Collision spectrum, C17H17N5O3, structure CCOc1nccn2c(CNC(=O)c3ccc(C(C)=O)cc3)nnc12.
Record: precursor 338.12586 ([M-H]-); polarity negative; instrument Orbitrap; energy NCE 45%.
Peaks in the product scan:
{41.99803, 5},
{64.00610, 40},
{90.00916, 5},
{91.01699, 26},
{92.02481, 25},
{107.01193, 12},
{108.01975, 9},
{134.02274, 100},
{162.04124, 5},
{200.05819, 4},
{218.06751, 7},
{338.12511, 5}
